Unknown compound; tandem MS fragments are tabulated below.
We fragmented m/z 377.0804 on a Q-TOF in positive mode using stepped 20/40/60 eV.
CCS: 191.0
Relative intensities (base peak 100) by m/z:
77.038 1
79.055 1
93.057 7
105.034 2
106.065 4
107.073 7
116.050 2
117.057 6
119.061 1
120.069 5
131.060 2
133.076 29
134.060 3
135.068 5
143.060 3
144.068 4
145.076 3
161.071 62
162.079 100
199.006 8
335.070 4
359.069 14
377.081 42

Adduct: [M+H]+
Formula: C17H16N2O6S
Smiles: COc1ccc(C(=O)O)cc1S(=O)(=O)Nc1ccc2c(c1)CCC(=O)N2
